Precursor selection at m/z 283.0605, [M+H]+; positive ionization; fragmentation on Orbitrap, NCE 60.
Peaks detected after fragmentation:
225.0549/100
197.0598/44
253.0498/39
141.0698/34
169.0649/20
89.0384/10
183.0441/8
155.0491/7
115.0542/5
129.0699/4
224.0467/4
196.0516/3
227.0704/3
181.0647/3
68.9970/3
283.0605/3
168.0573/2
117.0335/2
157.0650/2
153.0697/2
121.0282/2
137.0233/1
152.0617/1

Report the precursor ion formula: C16H11O5+
Assign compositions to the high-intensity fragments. 253.0498 C15H9O4+; 227.0704 C14H11O3+; 225.0549 C14H9O3+; 224.0467 C14H8O3+; 89.0384 C7H5+
Molecular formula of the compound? C16H10O5
Ring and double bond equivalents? 12
Functional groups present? phenol, benzene ring
Write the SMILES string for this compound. O=c1c(-c2ccc3c(c2)OCO3)coc2cc(O)ccc12
What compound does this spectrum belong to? Pseudobaptigenin
